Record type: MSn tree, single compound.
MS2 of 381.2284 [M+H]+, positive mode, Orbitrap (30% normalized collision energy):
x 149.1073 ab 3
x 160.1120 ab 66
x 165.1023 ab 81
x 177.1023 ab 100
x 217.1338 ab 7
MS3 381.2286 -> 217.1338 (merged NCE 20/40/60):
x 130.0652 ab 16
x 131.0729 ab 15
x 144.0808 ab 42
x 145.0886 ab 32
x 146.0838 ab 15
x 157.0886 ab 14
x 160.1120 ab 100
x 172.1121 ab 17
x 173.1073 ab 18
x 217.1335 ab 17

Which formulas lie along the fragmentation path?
C22H29N4O2+ -(C9H12N2O)-> C13H17N2O+
Top-ranked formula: C22H28N4O2
Elucidated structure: C1CC1(C(=O)NCc1cccnc1N1CCOCC1)c1ccc(N(C)C)cc1
